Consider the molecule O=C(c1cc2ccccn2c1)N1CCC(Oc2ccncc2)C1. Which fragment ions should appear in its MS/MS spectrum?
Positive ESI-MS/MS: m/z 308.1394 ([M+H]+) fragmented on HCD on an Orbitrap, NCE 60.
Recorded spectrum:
68.0491 = 9 | 69.0332 = 3 | 92.0491 = 3 | 94.0647 = 4 | 96.0440 = 57 | 110.0596 = 26 | 116.0491 = 39 | 122.0596 = 5 | 123.0436 = 2 | 134.0598 = 7 | 144.0441 = 100 | 157.0759 = 2
